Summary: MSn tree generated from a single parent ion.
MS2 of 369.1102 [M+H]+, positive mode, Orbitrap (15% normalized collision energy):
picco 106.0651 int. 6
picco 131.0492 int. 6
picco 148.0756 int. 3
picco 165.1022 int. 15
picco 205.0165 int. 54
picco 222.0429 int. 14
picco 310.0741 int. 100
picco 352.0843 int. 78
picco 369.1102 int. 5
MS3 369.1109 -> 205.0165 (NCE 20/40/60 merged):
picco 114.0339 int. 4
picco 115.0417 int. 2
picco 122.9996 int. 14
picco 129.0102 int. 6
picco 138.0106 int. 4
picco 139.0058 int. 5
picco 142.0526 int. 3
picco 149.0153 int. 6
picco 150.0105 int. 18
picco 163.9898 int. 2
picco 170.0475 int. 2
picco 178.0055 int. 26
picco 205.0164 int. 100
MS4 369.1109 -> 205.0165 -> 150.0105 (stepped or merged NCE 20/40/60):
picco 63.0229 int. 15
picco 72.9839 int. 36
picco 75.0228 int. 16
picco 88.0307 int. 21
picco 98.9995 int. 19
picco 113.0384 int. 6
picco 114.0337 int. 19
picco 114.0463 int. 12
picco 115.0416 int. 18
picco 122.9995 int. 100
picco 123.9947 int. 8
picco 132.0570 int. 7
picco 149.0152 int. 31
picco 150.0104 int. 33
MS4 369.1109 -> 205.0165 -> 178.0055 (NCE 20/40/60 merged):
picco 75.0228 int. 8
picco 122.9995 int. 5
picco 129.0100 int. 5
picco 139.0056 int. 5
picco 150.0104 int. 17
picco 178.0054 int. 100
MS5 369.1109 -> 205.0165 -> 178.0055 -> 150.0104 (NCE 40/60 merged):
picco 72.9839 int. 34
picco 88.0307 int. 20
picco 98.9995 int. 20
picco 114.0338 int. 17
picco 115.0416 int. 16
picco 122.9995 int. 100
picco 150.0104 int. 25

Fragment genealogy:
C19H18ClN4O2+ -(C9H12N2O)-> C10H6ClN2O+ -(C2HNO)-> C8H5ClN+
C19H18ClN4O2+ -(C9H12N2O)-> C10H6ClN2O+ -(CHN)-> C9H5ClNO+ -(CO)-> C8H5ClN+
FORMULA	C19H17ClN4O2
SMILES	NC(=O)CC(NC(=O)c1cn[nH]c1-c1ccccc1Cl)c1ccccc1
